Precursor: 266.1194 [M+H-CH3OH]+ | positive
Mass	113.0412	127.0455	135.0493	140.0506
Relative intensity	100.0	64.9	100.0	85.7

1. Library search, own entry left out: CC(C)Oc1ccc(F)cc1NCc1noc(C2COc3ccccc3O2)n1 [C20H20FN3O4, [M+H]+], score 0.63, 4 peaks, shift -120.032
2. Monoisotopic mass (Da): 297.1376
3. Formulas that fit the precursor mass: C16H16FN5 (-2.1 ppm), C10H24ClN5OS (-2.3 ppm), C15H20FNO4 (+2.4 ppm), C13H25F2NS2 (-4.4 ppm), C10H18F3N5O2 (-9.8 ppm); 25 CHNOPSFCl formulas within 10 ppm
4. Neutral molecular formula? C15H20FNO4
5. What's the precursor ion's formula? C14H17FNO3+
6. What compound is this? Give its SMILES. COC(=O)CCC(=O)N(c1ccc(OC)c(F)c1)C(C)C
7. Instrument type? Bruker timsTOF Pro 2
8. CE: 60 eV
9. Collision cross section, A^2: 159.2
